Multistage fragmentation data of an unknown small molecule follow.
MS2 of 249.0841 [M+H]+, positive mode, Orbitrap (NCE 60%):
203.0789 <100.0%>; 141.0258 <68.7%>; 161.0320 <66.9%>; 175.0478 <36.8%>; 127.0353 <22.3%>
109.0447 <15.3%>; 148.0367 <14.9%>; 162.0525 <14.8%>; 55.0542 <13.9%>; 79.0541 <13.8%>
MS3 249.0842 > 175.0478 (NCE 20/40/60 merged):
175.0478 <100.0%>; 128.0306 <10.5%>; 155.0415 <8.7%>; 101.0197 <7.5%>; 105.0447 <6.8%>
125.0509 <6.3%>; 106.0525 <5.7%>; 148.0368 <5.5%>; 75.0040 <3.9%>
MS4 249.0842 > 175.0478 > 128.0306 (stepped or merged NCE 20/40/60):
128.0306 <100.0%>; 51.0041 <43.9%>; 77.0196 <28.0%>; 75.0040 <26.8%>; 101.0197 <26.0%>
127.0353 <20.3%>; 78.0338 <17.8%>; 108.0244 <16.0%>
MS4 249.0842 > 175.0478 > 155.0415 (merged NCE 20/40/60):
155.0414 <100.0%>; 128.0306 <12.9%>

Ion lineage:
C10H12F3N2O2+ -(C3H6O2)-> C7H6F3N2+ -(CH2FN)-> C6H4F2N+
C10H12F3N2O2+ -(C3H6O2)-> C7H6F3N2+ -(FH)-> C7H5F2N2+
1. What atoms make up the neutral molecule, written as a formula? C10H11F3N2O2
2. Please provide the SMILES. O=C(O)Cn1nc(C(F)(F)F)c2c1CCCC2
